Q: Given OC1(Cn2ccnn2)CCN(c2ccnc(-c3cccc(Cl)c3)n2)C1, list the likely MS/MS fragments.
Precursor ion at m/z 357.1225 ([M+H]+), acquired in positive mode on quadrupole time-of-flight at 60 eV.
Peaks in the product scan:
{"mz": [138.011,155.061,189.022,190.030,218.049,230.049,232.065,272.096], "intensity": [12,48,31,21,31,10,13,100], "label": ["","C10H7N2+","C10H6ClN2+","","C11H9ClN3+","C12H9ClN3+","C12H11ClN3+","C15H15ClN3+"]}
